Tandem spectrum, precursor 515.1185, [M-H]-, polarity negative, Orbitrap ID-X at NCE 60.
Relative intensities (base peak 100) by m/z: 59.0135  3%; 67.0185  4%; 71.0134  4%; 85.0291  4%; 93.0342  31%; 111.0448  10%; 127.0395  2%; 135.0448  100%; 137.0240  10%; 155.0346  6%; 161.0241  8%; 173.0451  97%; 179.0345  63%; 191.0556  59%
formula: C25H24O12
smiles: O=C(C=Cc1ccc(O)c(O)c1)OC1CC(O)(C(=O)O)CC(O)C1OC(=O)C=Cc1ccc(O)c(O)c1
